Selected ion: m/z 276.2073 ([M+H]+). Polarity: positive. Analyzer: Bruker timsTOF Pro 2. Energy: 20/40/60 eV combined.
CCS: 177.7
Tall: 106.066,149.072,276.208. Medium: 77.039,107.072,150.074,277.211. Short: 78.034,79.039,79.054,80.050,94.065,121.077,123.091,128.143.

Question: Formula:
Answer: C16H25N3O
Question: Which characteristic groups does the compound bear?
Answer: urea, pyridine
Question: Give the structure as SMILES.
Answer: C1(NC(=O)NCc2cccnc2C)CC1CC(C)(C)C
Question: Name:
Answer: rac-3-[(1R,2R)-2-(2,2-dimethylpropyl)cyclopropyl]-1-[(2-methylpyridin-3-yl)methyl]urea
